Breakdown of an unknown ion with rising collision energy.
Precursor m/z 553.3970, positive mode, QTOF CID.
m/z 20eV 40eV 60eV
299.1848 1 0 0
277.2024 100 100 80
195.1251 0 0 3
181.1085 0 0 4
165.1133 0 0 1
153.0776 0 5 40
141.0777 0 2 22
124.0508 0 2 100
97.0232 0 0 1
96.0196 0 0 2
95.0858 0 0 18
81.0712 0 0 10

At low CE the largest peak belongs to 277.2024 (C15H25N4O+); by high CE, 124.0508 (C5H6N3O+) is largest.
Adduct	[2M+H]+
Fragments	277.2024 C15H25N4O+, 153.0776 C6H9N4O+, 141.0777 C5H9N4O+, 124.0508 C5H6N3O+, 95.0858 C7H11+
Formula	C15H24N4O
Smiles	CCn1ncc(C(=O)N2CCCC2C2CCCCC2)n1
